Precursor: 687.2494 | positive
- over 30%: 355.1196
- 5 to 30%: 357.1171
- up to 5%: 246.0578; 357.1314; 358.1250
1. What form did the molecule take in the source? [2M+Na]+
2. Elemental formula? C16H20N4O2S
3. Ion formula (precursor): C32H40N8NaO4S2+
4. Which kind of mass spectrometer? Bruker timsTOF Pro 2
5. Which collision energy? 40 eV
6. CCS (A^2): 260.9
